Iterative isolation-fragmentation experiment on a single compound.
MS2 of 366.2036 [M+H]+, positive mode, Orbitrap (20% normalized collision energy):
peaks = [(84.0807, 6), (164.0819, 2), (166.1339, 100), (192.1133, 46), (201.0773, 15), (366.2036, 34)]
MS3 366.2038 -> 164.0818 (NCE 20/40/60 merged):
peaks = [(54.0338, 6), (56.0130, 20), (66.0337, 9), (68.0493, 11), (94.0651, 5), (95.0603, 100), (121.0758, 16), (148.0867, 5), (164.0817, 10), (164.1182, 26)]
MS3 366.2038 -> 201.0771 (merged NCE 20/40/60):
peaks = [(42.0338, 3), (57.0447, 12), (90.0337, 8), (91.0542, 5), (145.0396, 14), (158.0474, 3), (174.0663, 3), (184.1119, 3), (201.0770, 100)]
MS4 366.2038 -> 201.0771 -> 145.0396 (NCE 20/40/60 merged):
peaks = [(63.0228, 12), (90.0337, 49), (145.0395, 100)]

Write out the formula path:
C19H24N7O+ -(C11H14N4)-> C8H10N3O+
C19H24N7O+ -(C9H15N3)-> C10H9N4O+ -(C2H4N2)-> C8H5N2O+
{"formula": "C19H23N7O", "smiles": "Cc1[nH]ncc1C1CCN(C(=O)Nc2cccc(-c3ncn(C)n3)c2)CC1"}
